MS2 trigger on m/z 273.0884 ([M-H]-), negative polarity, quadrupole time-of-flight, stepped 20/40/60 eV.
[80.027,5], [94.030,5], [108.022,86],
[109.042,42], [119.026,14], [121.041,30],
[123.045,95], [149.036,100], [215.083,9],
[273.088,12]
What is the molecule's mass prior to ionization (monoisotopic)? 274.0954. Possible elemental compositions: C14H14N2O4 (+1.2 ppm), C13H19ClO4 (-5.5 ppm), C14H17ClF2O (+7.6 ppm); 33 CHNOPSFCl formulas within 10 ppm. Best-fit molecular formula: C14H14N2O4. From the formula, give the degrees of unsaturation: 9. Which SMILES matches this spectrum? COc1cccc(OCC(=O)Nc2cccnc2O)c1.
